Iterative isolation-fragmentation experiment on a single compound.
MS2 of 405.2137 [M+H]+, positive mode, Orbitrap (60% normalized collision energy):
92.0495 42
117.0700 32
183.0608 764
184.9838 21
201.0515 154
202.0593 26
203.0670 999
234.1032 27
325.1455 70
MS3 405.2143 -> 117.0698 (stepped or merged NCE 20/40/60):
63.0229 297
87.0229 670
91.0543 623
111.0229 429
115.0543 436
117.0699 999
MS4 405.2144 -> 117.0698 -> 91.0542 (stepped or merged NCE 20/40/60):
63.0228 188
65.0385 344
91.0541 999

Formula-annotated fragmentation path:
C26H27F2N2+ -(C17H18F2N2)-> C9H9+ -(C2H2)-> C7H7+
{"formula": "C26H26F2N2", "smiles": "Fc1ccc(C(c2ccc(F)cc2)N2CCN(CC=Cc3ccccc3)CC2)cc1", "name": "flunarizine"}
